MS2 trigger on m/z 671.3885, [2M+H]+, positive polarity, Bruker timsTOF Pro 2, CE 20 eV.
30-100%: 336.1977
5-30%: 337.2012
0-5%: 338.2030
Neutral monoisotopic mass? 335.1897
Molecular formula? C19H26FNO3
Composition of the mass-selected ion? C38H53F2N2O6+
